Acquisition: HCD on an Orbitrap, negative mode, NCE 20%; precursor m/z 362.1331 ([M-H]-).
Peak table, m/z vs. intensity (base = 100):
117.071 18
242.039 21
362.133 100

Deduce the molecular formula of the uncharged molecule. C21H21N3OS. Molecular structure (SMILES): CCC(C(=O)Nc1cccc(-c2cn3c(n2)SCC3)c1)c1ccccc1.
